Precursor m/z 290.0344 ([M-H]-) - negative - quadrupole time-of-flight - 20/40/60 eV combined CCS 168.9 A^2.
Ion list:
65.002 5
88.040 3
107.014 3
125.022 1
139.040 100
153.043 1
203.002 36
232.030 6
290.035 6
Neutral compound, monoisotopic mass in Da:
291.0413
Exercise: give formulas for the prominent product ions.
232.030 C8H10NO5S-, 203.002 C7H7O5S-, 139.040 C7H7O3-
m/z 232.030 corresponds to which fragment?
C8H10NO5S-
If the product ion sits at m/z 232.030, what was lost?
C2H2O2
Which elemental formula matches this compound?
C10H13NO7S
Annotated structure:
N(C)(CC(=O)O)S(=O)(=O)c1cc(C(=O)OC)c(C)o1
